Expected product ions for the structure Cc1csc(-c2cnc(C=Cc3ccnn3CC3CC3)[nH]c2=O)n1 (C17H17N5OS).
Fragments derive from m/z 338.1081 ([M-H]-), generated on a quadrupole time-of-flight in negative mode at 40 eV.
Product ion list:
Tall (above 30% of base peak):
266.1046; 284.0603 [C13H10N5OS-]; 338.1075 [C17H16N5OS-]
Medium (5-30%):
118.0409; 134.0360; 184.0514 [C10H6N3O-]; 205.0314 [C9H7N3OS-]; 206.0387 [C9H8N3OS-]; 212.0574; 224.0572; 254.0384; 282.0452 [C13H8N5OS-]; 296.0615 [C14H10N5OS-]
Short (below 5%):
90.0344 [C6H4N-]; 172.0877; 230.0388
CCS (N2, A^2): 200.6
